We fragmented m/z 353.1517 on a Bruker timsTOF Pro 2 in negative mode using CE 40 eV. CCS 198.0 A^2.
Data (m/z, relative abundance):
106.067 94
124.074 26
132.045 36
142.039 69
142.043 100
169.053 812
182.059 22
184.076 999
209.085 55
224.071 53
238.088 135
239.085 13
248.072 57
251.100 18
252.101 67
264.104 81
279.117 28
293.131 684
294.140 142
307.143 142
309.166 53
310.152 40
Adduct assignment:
[M-H]-
Monoisotopic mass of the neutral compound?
354.1580
What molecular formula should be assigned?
C20H22N2O4
What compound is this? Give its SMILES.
COc1ccc(-c2cncc(C(=O)N3CCC(C(=O)O)CC3C)c2)cc1
